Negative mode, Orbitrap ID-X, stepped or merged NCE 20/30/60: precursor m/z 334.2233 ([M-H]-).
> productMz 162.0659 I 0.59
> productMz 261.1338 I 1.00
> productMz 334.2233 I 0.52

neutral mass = 335.2321
formula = C17H29N5O2
fragments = 261.1338 C13H17N4O2-; 162.0659 C8H8N3O-
smiles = CCN(CC)C(=O)Nc1cc(NC(=O)N(CC)CC)c(C)nc1C
name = N'-(5-{[(diethylamino)carbonyl]amino}-2,6-dimethyl-3-pyridinyl)-N,N-diethylurea
